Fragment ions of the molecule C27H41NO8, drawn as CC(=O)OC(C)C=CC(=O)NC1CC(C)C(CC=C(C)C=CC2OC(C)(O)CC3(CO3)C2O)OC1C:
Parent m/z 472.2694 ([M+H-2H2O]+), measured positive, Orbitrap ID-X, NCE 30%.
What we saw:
<mz_array>98.0596 99.0435 110.0960 126.0909 128.1066 154.0859 195.1163 412.2478</mz_array>
<intensity_array>100 36 56 27 54 96 24 68</intensity_array>
<label>"C5H8NO+" "C5H7O2+" "C7H12N+" "C7H12NO+" "C7H14NO+" "C8H12NO2+" "C15H15+" "C25H34NO4+"</label>
